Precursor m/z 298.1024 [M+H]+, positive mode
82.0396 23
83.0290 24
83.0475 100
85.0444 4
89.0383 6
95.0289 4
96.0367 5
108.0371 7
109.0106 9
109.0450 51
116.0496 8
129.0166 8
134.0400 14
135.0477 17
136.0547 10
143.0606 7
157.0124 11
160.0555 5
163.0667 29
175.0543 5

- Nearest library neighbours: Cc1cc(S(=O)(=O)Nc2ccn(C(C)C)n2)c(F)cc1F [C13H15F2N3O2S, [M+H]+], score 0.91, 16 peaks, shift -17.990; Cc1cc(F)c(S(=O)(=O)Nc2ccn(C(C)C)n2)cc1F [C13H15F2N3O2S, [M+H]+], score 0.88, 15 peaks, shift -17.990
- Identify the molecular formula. C13H16FN3O2S
- Precursor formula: C13H17FN3O2S+
- Label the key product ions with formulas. 157.0124 C7H6FOS+, 109.0450 C7H6F+, 82.0396 C3H4N3+
- DBE: 7
- Output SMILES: Cc1ccc(F)c(S(=O)(=O)Nc2ccnn2C(C)C)c1
- Structure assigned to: 2-fluoro-5-methyl-N-[1-(propan-2-yl)-1H-pyrazol-5-yl]benzene-1-sulfonamide
- MS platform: Bruker timsTOF Pro 2
- CE: 60 eV
- CCS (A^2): 165.3
